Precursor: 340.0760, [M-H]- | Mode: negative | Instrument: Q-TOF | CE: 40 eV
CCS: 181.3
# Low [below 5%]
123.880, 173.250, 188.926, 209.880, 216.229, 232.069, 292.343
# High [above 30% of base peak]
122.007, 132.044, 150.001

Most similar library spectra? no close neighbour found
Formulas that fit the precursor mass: C17H15N3O3S (-0.4 ppm), C10H21ClN5O2PS (-2.7 ppm), C9H20ClN7OS2 (-7.8 ppm), C14H16ClF4NO2 (+7.9 ppm), C17H15F4NS (-8.4 ppm); 85 CHNOPSFCl formulas within 10 ppm
Molecular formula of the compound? C17H15N3O3S
Connectivity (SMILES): c1(-c2cccs2)ocnc1C(=O)Nc1ccccc1CC(=O)NC
Exam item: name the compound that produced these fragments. N-{2-[(methylcarbamoyl)methyl]phenyl}-5-(thiophen-2-yl)-1,3-oxazole-4-carboxamide
